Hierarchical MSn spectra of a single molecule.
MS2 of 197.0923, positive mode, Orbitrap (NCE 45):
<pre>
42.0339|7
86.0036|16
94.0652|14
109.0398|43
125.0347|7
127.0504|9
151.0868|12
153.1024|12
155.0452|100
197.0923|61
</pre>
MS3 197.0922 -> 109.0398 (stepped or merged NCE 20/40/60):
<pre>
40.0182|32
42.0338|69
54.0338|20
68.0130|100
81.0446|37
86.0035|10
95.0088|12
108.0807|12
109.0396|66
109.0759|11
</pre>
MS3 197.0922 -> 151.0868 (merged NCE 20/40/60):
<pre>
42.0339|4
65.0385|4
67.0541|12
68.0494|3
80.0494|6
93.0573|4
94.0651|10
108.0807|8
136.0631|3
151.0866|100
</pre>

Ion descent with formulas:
C9H13N2O3+ -(C4H8O2)-> C5H5N2O+
C9H13N2O3+ -(CH2O2)-> C8H11N2O+
Q: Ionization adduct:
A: [M+H]+
Q: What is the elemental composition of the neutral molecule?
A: C9H12N2O3
Q: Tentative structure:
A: Cn1c(C(=O)O)c2n(c1=O)CCCC2
